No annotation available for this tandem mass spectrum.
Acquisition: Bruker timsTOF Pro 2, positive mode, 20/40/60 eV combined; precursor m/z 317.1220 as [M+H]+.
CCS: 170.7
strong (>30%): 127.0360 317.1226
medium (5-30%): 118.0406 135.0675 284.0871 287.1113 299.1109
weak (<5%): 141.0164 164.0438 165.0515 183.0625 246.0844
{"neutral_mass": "316.1136", "fragments": "299.1109 C16H13F2N4+; 287.1113 C15H13F2N4+; 284.0871 C15H10F2N4+; 141.0164 C7H3F2O+; 127.0360 C7H5F2+", "formula": "C16H14F2N4O", "rdbe": "11", "smiles": "Fc1ccc(C2OCCC2Nc2ncnc3[nH]ccc23)cc1F"}
